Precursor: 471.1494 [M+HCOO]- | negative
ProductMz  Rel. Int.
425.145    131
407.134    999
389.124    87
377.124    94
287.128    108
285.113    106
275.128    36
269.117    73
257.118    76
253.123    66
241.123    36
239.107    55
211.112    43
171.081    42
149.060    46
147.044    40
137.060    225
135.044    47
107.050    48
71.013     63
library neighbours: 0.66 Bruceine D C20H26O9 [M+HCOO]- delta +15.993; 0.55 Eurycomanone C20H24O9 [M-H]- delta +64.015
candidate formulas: C17H23F5N4OS (-0.2 ppm), C21H25ClF2N2O3 (-2.3 ppm), C20H26O10 (-3.3 ppm), C17H21ClF2N8O (+4.0 ppm), C23H27N2O2PS (-4.4 ppm); 107 CHNOPSFCl formulas within 5 ppm
formula: C20H26O10
precursor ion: C21H27O12-
np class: Terpenoids > Triterpenoids
smiles: CC1=CC(=O)C(O)C2(C)C1CC1OC(=O)C(O)C3(O)C4(CO)OCC13C2C(O)C4O
name: yadanziolide A
main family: Simaroubaceae
instrument: Orbitrap ID-X, MSn scans merged into one pseudo-MS2
collision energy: NCE 15/20/40/60 merged
